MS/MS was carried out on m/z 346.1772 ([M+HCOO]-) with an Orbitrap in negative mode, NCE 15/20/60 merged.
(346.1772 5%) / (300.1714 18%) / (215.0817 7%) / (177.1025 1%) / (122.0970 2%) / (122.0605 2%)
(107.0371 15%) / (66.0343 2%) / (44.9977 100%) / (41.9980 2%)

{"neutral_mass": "301.1790", "formula": "C17H23N3O2", "fragments": "300.1714 C17H22N3O2-; 215.0817 C12H11N2O2-; 107.0371 C6H5NO-", "rdbe": "8", "groups": "methoxy, tertiary amine, urea, benzene ring, piperidine, alkyne", "smiles": "COc1ccc(NC(=O)NCC#CCN2CCCCC2)cc1"}
